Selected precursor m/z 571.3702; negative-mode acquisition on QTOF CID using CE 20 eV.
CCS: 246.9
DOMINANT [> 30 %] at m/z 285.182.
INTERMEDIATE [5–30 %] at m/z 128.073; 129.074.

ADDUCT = [2M-H]-
FORMULA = C14H26N2O4
FRAGMENTS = 285.182 C14H25N2O4-, 128.073 C6H10NO2-
SMILES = CCC(CC)(CNC(=O)N1CCC(C)(C(=O)O)C1)OC
NAME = 1-[(2-ethyl-2-methoxybutyl)carbamoyl]-3-methylpyrrolidine-3-carboxylic acid
